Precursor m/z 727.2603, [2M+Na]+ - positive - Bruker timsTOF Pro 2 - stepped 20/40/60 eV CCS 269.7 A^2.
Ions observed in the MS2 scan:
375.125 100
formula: C16H18F2N4O3
